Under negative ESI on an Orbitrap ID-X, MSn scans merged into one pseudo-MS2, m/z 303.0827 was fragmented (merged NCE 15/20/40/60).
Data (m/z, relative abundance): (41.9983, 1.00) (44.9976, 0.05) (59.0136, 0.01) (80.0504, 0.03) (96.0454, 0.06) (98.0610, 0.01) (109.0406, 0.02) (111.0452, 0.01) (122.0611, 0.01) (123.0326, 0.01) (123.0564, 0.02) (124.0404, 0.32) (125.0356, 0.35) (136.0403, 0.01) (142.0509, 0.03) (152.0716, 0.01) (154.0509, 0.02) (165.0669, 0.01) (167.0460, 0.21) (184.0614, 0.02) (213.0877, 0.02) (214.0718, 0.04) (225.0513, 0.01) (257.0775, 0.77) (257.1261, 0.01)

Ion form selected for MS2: [M+HCOO]-
Calculate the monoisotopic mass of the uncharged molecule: 258.0852
Top-ranked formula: C10H14N2O6
Total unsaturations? 5
Natural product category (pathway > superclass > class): Carbohydrates > Nucleosides
Inferred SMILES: Cc1cn(C2OC(CO)C(O)C2O)c(=O)[nH]c1=O
Compound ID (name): 5-Methyluridine
Taxa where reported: Ctenodiscus crispatus
